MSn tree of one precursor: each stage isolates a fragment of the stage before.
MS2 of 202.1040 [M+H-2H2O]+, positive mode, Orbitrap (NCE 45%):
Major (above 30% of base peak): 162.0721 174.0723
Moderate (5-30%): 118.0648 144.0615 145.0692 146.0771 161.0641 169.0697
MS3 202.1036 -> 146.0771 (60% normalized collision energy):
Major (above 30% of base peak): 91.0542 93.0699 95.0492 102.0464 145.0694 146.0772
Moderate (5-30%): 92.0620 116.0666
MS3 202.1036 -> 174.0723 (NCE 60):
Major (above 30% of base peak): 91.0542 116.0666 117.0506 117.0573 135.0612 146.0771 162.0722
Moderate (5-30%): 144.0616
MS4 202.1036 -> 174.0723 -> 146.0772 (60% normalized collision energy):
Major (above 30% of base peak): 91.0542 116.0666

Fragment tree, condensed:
C11H13BNO2+ -(C3H4O)-> C8H9BNO+
C11H13BNO2+ -(C2H4)-> C9H9BNO2+ -(CO)-> C8H9BNO+
Q: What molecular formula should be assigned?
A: C11H16BNO4
Q: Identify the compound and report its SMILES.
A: NCC1OB(O)c2c(OCCCO)cccc21
Q: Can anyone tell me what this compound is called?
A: Epetraborole
